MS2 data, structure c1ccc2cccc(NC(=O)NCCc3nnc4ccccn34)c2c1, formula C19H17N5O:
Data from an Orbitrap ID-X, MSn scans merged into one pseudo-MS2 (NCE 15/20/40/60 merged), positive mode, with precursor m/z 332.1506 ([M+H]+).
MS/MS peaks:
[56.0494, 0.04] C3H6N+;[66.0337, 0.11];[79.0416, 0.02];[93.0446, 0.42];[94.0523, 0.03];[133.0633, 0.45] C7H7N3+;[134.0711, 0.07] C7H8N3+;[146.0711, 0.16] C8H8N3+;[163.0977, 0.12] C8H11N4+;[189.0770, 1.00] C9H9N4O+;[332.1497, 0.12] C19H18N5O+
